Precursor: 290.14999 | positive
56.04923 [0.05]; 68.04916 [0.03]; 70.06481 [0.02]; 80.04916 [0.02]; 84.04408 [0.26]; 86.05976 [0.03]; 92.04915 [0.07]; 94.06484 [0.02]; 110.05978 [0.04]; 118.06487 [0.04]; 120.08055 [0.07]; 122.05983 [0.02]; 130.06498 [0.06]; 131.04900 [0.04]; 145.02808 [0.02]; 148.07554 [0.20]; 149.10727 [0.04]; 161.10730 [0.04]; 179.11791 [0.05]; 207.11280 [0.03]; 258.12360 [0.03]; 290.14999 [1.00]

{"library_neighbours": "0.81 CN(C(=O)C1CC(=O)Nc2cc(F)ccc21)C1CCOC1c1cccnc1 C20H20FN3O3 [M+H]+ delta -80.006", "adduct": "[M+H]+", "candidate_formulas": "C15H19N3O3 (+0.2 ppm), C10H20ClN7O (+3.2 ppm), C9H20N7O2P (+3.8 ppm); 11 CHNOPSFCl formulas within 5 ppm", "formula": "C15H19N3O3", "precursor_ion": "C15H20N3O3+", "smiles": "CN(C(=O)C1CCC(=O)N1)C1CCOC1c1cccnc1", "instrument": "Orbitrap ID-X", "collision_energy": "NCE 15/20/30/60 merged"}
